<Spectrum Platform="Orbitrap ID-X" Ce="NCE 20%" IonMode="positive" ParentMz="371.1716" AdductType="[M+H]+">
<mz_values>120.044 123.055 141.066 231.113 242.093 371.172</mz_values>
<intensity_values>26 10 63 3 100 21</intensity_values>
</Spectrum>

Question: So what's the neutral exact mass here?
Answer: 370.1641
Question: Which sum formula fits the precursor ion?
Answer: C19H23N4O4+
Question: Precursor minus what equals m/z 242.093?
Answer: C6H11NO2
Question: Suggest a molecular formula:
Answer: C19H22N4O4
Question: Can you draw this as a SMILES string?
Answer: c1(NC(=O)c2cc(C)n(C)n2)ccc(C(=O)N2CCC(C(=O)O)CC2)cc1
